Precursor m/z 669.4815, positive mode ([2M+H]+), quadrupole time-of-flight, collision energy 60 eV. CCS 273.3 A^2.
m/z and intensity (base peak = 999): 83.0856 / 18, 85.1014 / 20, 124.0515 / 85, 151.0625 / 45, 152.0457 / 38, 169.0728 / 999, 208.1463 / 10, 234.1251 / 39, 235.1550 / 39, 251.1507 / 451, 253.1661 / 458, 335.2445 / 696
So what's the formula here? C18H30N4O2. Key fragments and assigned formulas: 335.2445 C18H31N4O2+; 253.1661 C12H21N4O2+; 169.0728 C6H9N4O2+. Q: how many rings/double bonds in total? 6. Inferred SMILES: CC(NC(=O)c1cnn(CC(=O)NC2CCCCC2)c1)C(C)(C)C.
